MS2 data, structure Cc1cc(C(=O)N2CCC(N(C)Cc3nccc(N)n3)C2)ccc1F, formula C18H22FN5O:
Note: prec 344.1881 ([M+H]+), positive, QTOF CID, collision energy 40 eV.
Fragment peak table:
96.0444 37 C5H6NO+
96.0560 100 C4H6N3+
109.0452 101 C7H6F+
123.0656 52 C5H7N4+
137.0404 999 C8H6FO+
138.0905 35
139.0985 119
150.0715 21 C9H9FN+
178.0666 22 C10H9FNO+
206.0983 244 C12H13FNO+
CCS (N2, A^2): 181.3
